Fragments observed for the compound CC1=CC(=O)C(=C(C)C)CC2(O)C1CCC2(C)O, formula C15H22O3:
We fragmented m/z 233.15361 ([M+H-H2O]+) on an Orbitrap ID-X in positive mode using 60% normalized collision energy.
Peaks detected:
(43.01765 : 999) "C2H3O+"
(147.07999 : 351) "C10H11O+"
(105.06944 : 341) "C8H9+"
(91.05378 : 297) "C7H7+"
(119.08510 : 240) "C9H11+"
(107.04867 : 216) "C7H7O+"
(79.05376 : 181) "C6H7+"
(81.06947 : 148) "C6H9+"
